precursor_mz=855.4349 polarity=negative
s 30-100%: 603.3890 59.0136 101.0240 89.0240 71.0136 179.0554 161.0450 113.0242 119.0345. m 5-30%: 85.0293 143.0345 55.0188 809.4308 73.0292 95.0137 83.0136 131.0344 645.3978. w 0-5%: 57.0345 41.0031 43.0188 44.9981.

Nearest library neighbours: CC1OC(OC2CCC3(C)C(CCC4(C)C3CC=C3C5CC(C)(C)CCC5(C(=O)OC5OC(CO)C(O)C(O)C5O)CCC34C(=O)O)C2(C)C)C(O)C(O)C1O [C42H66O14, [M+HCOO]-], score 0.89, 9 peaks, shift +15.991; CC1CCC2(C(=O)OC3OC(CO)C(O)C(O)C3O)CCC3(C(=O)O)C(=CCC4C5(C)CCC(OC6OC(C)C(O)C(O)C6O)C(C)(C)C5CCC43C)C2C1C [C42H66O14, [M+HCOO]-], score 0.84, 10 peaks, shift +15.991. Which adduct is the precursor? [M+HCOO]-. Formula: C42H66O15. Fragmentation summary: 603.3890 C35H55O8-, 101.0240 C4H5O3-, 89.0240 C3H5O3-, 71.0136 C3H3O2-, 59.0136 C2H3O2-. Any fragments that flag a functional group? 113.0242 = hexuronic-acid or hexose ring fragment, 59.0136 = acetate or sugar cross-ring ion. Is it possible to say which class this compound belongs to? Prenol lipids / Terpene glycosides. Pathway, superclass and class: Terpenoids > Triterpenoids. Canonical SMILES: CC1CCC2(C(=O)OC3OC(CO)C(O)C(O)C3O)CCC3(C(=O)O)C(=CCC4C5(C)CCC(OC6OC(CO)C(O)C(O)C6O)C(C)(C)C5CCC43C)C2C1C. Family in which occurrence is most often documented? Rubiaceae. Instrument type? Orbitrap ID-X, MSn scans merged into one pseudo-MS2. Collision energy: NCE 15/20/40/60 merged.
